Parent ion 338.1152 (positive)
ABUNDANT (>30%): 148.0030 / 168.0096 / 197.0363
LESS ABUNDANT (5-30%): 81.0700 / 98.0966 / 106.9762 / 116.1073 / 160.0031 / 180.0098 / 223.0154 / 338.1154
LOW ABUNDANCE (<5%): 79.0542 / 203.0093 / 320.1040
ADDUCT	[M+H]+
CANDIDATE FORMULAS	C11H12F5N7 (+1.5 ppm), C13H18F3N3O2S (+2.2 ppm), C13H13F2N7O2 (-5.8 ppm), C10H22F3N3O2S2 (-7.8 ppm), C15H17ClFN5O (-7.8 ppm); 71 CHNOPSFCl formulas within 10 ppm
FORMULA	C13H18F3N3O2S
GROUPS	alcohol, urea, thiazole, trifluoromethyl
SMILES	O=C(NCCc1nc(C(F)(F)F)cs1)NC1CCCCC1O
NAME	1-(2-hydroxycyclohexyl)-3-{2-[4-(trifluoromethyl)-1,3-thiazol-2-yl]ethyl}urea
INSTRUMENT	Bruker timsTOF Pro 2
COLLISION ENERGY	20/40/60 eV combined
CCS	173.6
